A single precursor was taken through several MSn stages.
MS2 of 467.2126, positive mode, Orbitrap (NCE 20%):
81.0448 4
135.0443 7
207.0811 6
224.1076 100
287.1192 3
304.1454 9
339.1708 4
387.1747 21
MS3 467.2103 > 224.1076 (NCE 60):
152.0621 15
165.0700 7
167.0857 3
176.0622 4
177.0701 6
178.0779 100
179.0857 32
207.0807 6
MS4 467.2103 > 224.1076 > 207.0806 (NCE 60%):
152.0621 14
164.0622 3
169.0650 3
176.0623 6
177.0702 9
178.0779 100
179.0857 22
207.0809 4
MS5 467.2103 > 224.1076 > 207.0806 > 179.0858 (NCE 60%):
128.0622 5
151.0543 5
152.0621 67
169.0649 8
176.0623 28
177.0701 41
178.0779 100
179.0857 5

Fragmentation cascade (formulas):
C25H31N4O3S+ -(C10H17N3O2S)-> C15H14NO+ -(H3N)-> C15H11O+ -(CO)-> C14H11+
Adduct: [M+H]+
Formula: C25H30N4O3S
Class: Organic acids and derivatives > Carboxylic acids and derivatives > Amino acids, peptides, and analogues
Smiles: COC(=O)C(CCSC)NC(=O)c1ccc(CNCc2cnc[nH]2)cc1-c1ccccc1C
